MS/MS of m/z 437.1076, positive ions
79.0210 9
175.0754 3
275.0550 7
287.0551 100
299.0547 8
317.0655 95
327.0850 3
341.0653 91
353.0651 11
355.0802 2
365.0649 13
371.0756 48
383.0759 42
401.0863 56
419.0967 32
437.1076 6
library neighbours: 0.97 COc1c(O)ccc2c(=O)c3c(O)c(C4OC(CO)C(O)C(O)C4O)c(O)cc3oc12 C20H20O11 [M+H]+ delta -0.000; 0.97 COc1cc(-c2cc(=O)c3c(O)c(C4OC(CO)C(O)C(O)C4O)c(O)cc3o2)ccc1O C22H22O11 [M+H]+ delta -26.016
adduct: [M+H]+
neutral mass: 436.1006
formula: C20H20O11
fragments: 419.0967 C20H19O10+; 401.0863 C20H17O9+; 383.0759 C20H15O8+; 371.0756 C19H15O8+; 365.0649 C20H13O7+; 341.0653 C18H13O7+; 317.0655 C16H13O7+; 287.0551 C15H11O6+
neutral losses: H2O (water) to 419.0967, H4O2 (two waters) to 401.0863
class: Benzopyrans
np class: Shikimates and Phenylpropanoids / Xanthones
smiles: COc1cc2c(=O)c3c(O)c(C4OC(CO)C(O)C(O)C4O)c(O)cc3oc2cc1O
name: 7-O-Methylmangiferin
reported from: Polygala sibirica, Polygala tenuifolia
instrument: Orbitrap ID-X
collision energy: NCE 20%
